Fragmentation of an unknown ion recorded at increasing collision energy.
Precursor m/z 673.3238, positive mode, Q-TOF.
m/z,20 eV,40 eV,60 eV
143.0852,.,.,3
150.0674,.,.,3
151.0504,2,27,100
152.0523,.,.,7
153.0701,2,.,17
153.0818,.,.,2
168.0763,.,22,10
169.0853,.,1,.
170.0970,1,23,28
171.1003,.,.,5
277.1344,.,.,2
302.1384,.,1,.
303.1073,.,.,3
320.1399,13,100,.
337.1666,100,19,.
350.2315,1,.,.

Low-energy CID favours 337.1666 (C19H21N4O2+), whereas high-energy CID favours 151.0504 (C7H7N2O2+).
1. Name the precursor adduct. [2M+H]+
2. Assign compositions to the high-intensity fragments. 337.1666 C19H21N4O2+, 320.1399 C19H18N3O2+, 170.0970 C12H12N+, 168.0763 C7H10N3O2+, 153.0701 C12H9+, 151.0504 C7H7N2O2+
3. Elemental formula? C19H20N4O2
4. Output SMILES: NCC(NC(=O)c1cc2n(n1)CCCO2)c1ccc2ccccc2c1
